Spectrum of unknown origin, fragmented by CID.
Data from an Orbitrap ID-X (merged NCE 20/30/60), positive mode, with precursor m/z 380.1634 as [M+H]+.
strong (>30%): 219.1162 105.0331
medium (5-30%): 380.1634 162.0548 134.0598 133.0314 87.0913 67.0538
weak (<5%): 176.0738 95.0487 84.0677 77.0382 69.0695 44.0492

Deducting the [M+H]+ adduct from the precursor gives 380.1634 - 1.0073 = 379.1561 Da.
Candidate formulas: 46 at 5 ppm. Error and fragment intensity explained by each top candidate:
C18H25N3O4S -1.2 ppm, 100%
C12H26N7O3PS +1.5 ppm, 100%
C16H19F2N7O2 -1.9 ppm, 100%
C11H22FN9O3S +2.9 ppm, 100%
C17H23FN5O2P -3.2 ppm, 100%
Fragment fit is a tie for C18H25N3O4S and C16H19F2N7O2. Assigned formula C18H25N3O4S (-1.2 ppm, RDBE 8).
The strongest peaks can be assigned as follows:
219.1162 C9H19N2O2S+, loss of C9H7NO2
162.0548 C9H8NO2+, loss of C9H18N2O2S
134.0598 C8H8NO+, loss of C10H18N2O3S
133.0314 C5H9O2S+, loss of C13H17N3O2
105.0331 C7H5O+, loss of C11H21N3O3S; benzoyl
95.0487 C6H7O+, loss of C12H19N3O3S
87.0913 C4H11N2+, loss of C14H15NO4S
69.0695 C5H9+, loss of C13H17N3O4S
67.0538 C5H7+, loss of C13H19N3O4S
Product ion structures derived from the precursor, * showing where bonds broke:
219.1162 *N1CCN(C2CCS(=O)(=O)CC2)CC1
162.0548 *C(=O)CNC(=O)c1ccccc1
134.0598 *CNC(=O)c1ccccc1
133.0314 *C1CCS(=O)(=O)CC1
Spectrum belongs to N-(2-(4-(1,1-dioxidotetrahydro-2H-thiopyran-4-yl)piperazin-1-yl)-2-oxoethyl)benzamide (C18H25N3O4S); structure given as O=C(NCC(=O)N1CCN(C2CCS(=O)(=O)CC2)CC1)c1ccccc1.
